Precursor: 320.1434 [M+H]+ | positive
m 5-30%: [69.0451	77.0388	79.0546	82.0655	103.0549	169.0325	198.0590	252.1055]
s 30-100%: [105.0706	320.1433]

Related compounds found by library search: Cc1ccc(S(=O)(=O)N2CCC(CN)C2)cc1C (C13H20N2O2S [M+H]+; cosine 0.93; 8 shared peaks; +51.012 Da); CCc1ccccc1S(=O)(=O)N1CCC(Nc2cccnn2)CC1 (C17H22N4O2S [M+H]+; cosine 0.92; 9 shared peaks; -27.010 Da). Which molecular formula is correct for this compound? C16H21N3O2S. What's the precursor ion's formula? C16H22N3O2S+. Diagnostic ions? 77.0388 = phenyl. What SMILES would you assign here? Cc1ccc(S(=O)(=O)N2CCC(n3ccnc3)CC2)c(C)c1. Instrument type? Bruker timsTOF Pro 2. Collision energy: 20/40/60 eV combined. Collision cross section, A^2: 177.2.
